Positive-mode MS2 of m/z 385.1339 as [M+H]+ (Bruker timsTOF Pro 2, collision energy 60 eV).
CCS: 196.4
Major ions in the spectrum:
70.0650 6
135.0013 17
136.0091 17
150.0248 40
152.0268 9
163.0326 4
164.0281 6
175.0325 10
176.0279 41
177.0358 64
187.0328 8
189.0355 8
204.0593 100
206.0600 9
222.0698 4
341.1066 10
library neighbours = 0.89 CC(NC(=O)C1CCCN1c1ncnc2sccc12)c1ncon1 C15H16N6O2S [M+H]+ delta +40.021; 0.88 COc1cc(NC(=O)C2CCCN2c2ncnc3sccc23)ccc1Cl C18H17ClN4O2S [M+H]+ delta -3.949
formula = C19H20N4O3S
groups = amide, methoxy, benzene ring, pyrrolidine, thiophene, pyrimidine
name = N-[4-(methoxymethoxy)phenyl]-1-{thieno[2,3-d]pyrimidin-4-yl}pyrrolidine-2-carboxamide
smiles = COCOc1ccc(NC(=O)C2CCCN2c2ncnc3sccc23)cc1
